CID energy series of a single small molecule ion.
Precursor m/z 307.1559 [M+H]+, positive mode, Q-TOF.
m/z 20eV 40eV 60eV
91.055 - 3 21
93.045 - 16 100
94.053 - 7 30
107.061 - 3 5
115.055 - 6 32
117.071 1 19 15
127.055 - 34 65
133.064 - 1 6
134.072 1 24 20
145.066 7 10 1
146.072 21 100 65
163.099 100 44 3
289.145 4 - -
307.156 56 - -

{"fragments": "163.099 C8H11N4+, 146.072 C8H8N3+, 145.066 C10H9O+, 134.072 C7H8N3+, 127.055 C10H7+, 117.071 C9H9+, 115.055 C9H7+, 91.055 C7H7+", "formula": "C18H18N4O", "smiles": "O=C(NCCc1nnc2ccccn12)C1CC1c1ccccc1"}
